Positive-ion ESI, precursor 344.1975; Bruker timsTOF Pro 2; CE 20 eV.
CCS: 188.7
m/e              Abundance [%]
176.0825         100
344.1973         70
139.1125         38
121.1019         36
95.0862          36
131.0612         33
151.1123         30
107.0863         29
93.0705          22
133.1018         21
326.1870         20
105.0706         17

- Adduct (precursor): [M+H]+
- Which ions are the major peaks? 176.0825 C9H10N3O+, 151.1123 C10H15O+, 139.1125 C9H15O+, 131.0612 C8H7N2+, 121.1019 C9H13+, 107.0863 C8H11+, 95.0862 C7H11+, 93.0705 C7H9+
- m/z 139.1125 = C9H15O+
- Neutral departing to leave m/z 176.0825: C10H16O2
- Which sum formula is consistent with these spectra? C19H25N3O3
- Identify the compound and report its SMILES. c1(NCC(=O)NC(C2CC2)C2(CO)CCOCC2)ccc(C#N)cc1
